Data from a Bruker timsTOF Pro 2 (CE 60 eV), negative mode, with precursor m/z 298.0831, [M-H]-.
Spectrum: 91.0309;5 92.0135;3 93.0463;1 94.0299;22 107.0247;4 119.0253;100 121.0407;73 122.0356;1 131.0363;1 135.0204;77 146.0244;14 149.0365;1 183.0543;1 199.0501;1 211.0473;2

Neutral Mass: 299.0906
Precursor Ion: C15H12N3O4-
Formula: C15H13N3O4
Rdbe: 11
Groups: amide; methoxy; benzene ring; pyridine
Smiles: c1cc(NC(=O)Cn2c(=O)oc3cccnc32)cc(OC)c1
